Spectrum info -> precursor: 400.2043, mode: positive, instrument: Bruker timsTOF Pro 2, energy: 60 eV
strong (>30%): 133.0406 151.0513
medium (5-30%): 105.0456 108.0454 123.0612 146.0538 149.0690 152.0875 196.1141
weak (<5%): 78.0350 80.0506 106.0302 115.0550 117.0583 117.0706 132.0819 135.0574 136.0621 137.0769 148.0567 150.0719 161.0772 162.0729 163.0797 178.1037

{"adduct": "[M+H]+", "formula": "C22H26FN3O3", "smiles": "Fc1ccc(C2CN(C(=O)NCc3ccc(OCC4CC4)nc3)CCO2)cc1C"}
